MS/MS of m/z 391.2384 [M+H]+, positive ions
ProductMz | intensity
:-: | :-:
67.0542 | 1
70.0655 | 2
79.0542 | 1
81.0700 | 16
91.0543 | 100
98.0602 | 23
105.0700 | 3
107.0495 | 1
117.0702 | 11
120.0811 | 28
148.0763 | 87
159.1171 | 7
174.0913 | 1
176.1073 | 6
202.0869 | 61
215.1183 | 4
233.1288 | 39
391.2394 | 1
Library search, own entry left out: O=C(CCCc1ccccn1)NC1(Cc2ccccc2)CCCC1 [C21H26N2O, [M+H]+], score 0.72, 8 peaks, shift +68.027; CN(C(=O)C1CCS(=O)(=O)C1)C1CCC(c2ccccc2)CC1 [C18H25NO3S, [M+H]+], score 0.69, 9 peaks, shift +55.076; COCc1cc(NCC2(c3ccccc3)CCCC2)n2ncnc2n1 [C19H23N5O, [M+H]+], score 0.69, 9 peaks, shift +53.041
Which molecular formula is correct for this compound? C25H30N2O2
Peak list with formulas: 202.0869 C12H12NO2+; 148.0763 C9H10NO+; 91.0543 C7H7+
Diagnostic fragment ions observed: 91.0543 = benzyl/tropylium
Annotated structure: c1cccc(C2CCCCC2N(C)C(=O)c2ccc(CN3CCCC3=O)cc2)c1
Which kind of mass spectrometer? Bruker timsTOF Pro 2
CE: 40 eV
CCS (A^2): 195.0
